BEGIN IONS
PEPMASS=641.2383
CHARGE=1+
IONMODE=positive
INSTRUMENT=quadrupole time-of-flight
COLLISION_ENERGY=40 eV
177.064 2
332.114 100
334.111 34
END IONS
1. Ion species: [2M+Na]+
2. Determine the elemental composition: C15H20ClN3O2
